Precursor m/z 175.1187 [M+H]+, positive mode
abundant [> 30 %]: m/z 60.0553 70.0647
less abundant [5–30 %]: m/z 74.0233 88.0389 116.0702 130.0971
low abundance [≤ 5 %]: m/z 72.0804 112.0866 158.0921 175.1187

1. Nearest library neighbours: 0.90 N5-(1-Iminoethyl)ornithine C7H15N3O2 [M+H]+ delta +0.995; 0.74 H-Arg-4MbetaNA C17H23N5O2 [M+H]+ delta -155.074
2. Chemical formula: C6H14N4O2
3. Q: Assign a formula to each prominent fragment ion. 130.0971 C5H12N3O+; 116.0702 C5H10NO2+; 112.0866 C5H10N3+; 88.0389 C3H6NO2+; 74.0233 C2H4NO2+; 72.0804 C4H10N+; 70.0647 C4H8N+; 60.0553 CH6N3+
4. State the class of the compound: Organic acids and derivatives > Carboxylic acids and derivatives > Amino acids, peptides, and analogues
5. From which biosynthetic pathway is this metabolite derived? Amino acids and Peptides; Small peptides; Aminoacids
6. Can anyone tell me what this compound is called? Arginine
7. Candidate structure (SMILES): NC(N)=NCCCC(N)C(=O)O
8. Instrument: Orbitrap ID-X
9. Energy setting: NCE 30%
